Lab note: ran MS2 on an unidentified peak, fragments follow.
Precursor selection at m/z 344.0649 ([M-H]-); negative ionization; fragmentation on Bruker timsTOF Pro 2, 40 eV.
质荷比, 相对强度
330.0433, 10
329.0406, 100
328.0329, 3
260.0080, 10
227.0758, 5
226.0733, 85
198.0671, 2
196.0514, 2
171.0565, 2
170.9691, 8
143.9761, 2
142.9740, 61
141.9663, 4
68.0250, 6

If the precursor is [M-H]-, then M = 344.0649 + 1.0073 = 345.0722 Da.
How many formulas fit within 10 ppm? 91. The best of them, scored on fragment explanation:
C15H15N5OS2 +1.1 ppm, 94%
C8H12F4N7O2P -1.3 ppm, 92%
C11H20FNO6S2 +1.6 ppm, 65%
C14H17ClFN3O2S +2.2 ppm, 65%
C7H16F4N3O6P +2.6 ppm, 65%
Given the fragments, C15H15N5OS2 is the most plausible formula (+1.1 ppm; RDBE 11).
Candidate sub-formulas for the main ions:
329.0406 C14H11N5OS2-, loss of a methyl radical (CH3)
170.9691 C5H3N2OS2-, loss of C10H11N3
142.9740 C4H3N2S2-, loss of C11H11N3O
141.9663 C4H2N2S2-, loss of C11H12N3O
68.0250 C2H2N3-, loss of C13H12N2OS2
Likely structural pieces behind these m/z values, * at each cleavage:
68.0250 *n1cncn1
Conclusion: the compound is CSc1sc(NC(=O)c2ccc(Cn3cncn3)cc2)nc1C, formula C15H15N5OS2.
